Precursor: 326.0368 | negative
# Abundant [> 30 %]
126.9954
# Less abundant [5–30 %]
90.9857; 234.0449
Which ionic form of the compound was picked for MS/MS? [M-H]-
Give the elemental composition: C13H14ClN3O3S
Tentative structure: O=S1(=O)CCc2nnc(COc3ccc(Cl)cc3)n2CC1
Which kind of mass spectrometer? Bruker timsTOF Pro 2
Energy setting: 40 eV
CCS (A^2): 183.8
